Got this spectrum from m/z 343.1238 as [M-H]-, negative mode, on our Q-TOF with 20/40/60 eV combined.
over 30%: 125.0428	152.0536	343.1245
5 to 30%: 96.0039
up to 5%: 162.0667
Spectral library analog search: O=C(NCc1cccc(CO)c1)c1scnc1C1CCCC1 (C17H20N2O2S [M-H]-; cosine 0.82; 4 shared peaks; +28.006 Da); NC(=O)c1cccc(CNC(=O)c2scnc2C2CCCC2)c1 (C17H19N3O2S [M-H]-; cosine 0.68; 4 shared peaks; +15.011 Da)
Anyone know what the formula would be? C17H20N4O2S
Formula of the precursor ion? C17H19N4O2S-
Major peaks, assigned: 152.0536 C8H10NS-; 96.0039 C5H4S-
Best-matching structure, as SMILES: CN(C)C(=O)c1ccnc(NC(=O)c2scnc2C2CCCC2)c1
